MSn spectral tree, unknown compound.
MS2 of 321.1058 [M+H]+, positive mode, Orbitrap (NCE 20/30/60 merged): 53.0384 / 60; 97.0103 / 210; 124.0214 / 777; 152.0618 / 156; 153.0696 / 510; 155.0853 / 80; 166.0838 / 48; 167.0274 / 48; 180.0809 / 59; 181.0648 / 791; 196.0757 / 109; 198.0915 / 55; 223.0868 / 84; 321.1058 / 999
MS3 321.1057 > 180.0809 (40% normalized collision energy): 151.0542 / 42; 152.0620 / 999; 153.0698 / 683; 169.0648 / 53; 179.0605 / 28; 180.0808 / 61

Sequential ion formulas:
C19H17N2OS+ -(C6H7NOS)-> C13H10N+
1. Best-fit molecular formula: C19H16N2OS
2. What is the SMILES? Cc1ccc(C=NNC(=O)c2ccc(-c3ccccc3)cc2)s1
